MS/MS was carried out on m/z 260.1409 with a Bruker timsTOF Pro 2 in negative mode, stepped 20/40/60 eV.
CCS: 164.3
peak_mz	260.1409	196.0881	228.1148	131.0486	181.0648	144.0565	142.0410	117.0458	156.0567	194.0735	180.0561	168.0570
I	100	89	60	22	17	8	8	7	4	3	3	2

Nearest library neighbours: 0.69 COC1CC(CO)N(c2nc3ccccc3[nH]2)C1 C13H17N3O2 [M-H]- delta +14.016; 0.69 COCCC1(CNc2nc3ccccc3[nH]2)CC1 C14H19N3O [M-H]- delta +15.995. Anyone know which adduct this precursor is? [M-H]-. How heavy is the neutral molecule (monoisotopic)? 261.1477. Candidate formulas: C7H19N9S (-0.9 ppm), C14H19N3O2 (+1.7 ppm), C9H20ClN7 (+5.0 ppm), C13H24ClNO2 (-5.3 ppm), C7H16FN9O (+7.6 ppm); 8 CHNOPSFCl formulas within 10 ppm. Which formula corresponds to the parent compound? C14H19N3O2. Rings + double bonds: 7. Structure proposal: C1C(OC)CN(c2nc3ccccc3[nH]2)C1COC. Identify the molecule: 2-[(2S,4R)-4-methoxy-2-(methoxymethyl)pyrrolidin-1-yl]-1H-1,3-benzodiazole.
